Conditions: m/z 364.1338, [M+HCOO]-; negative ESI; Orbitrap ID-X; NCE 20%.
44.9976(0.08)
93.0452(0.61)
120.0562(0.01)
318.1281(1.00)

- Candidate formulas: C16H21N3O2S (+0.5 ppm), C16H18F5N (-1.1 ppm), C24H17N (-1.6 ppm), C13H22FN3O3S (-3.1 ppm), C9H24ClFN5O2P (+4.9 ppm); 22 CHNOPSFCl formulas within 5 ppm
- Elemental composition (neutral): C16H21N3O2S
- Name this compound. 5-(2,3,5,6-TETRAMETHYLBENZENESULFONYL)-1H,4H,5H,6H,7H-IMIDAZO[4,5-C]PYRIDINE
- Putative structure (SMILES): Cc1cc(C)c(C)c(S(=O)(=O)N2CCc3nc[nH]c3C2)c1C
